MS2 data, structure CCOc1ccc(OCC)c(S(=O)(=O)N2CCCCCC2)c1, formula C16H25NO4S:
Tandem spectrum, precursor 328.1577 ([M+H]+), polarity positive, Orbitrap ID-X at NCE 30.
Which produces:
strong (30-100%): 98.0963 [C6H12N+]; 137.0596 [C8H9O2+]; 185.0267 [C8H9O3S+]; 328.1576 [C16H26NO4S+]
medium (5-30%): 57.0572 [C3H7N+]; 70.0650 [C4H8N+]; 81.0697 [C6H9+]; 99.1041 [C6H13N+]; 100.1120 [C6H14N+]; 109.0647 [C7H9O+]; 119.0490 [C8H7O+]; 153.0545; 156.9952; 165.0910 [C10H13O2+]; 300.1265 [C14H22NO4S+]
weak (0-5%): 109.0283; 166.0988 [C10H14O2+]; 181.0859; 211.0425 [C10H11O3S+]; 247.0635
